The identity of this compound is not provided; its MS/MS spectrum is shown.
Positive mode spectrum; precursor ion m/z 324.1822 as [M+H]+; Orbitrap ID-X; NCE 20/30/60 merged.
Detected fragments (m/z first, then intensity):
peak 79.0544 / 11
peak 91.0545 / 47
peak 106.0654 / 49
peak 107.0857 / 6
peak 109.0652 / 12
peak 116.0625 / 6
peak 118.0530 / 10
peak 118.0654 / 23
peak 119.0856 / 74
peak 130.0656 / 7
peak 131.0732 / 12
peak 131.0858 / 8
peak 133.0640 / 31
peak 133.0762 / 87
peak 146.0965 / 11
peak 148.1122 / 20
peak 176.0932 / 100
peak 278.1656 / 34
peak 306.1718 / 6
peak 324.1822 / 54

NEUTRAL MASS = 323.1746
PRECURSOR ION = C18H22N5O+
FRAGMENTS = 176.0932 C8H10N5+; 148.1122 C10H14N+; 146.0965 C10H12N+; 131.0732 C9H9N+; 119.0856 C9H11+; 118.0654 C8H8N+; 91.0545 C7H7+; 79.0544 C6H7+
DIAGNOSTIC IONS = 91.0545 = benzyl/tropylium
FORMULA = C18H21N5O
RDBE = 11
GROUPS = alcohol, aniline nitrogen, benzene ring
SMILES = Cc1ccc(-n2nnnc2NCC(O)c2cc(C)cc(C)c2)cc1
